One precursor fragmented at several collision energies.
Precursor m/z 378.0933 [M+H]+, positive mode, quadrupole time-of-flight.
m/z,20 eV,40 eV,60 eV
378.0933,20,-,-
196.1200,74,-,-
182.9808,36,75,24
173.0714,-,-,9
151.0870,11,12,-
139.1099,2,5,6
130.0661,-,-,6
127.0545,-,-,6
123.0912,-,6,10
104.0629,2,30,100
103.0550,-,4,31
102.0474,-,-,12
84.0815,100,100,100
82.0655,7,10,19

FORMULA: C16H20BrN5O
SMILES: CC(NC(=O)c1cn(C2CCNCC2)nn1)c1ccccc1Br
